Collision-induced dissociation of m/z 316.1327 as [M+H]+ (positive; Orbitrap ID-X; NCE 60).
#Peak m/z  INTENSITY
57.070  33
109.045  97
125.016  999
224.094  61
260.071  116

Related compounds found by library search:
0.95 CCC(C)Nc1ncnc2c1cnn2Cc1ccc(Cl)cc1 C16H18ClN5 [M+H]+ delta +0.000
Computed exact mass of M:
315.1259
State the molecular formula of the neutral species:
C21H17NO2
Precursor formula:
C21H18NO2+
Proposed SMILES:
c12ccccc1cc(N1C(=O)C3C(C1=O)C1C=CC3C13CC3)cc2
